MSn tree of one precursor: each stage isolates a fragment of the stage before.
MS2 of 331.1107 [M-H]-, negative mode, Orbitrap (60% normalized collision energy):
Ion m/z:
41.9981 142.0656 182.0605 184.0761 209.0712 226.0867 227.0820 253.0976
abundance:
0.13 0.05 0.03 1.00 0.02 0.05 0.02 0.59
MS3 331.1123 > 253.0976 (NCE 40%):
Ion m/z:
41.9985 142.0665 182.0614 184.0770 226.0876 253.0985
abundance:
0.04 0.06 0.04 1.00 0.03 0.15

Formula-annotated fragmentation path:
C17H19N2O3S- -(C2H6OS)-> C15H13N2O2-
Suggest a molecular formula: C17H20N2O3S. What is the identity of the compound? N-(1-methanesulfinylpropan-2-yl)-6-methyl-2-oxo-5-phenyl-1,2-dihydropyridine-3-carboxamide. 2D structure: Cc1[nH]c(=O)c(C(=O)NC(C)C[S+](C)[O-])cc1-c1ccccc1.
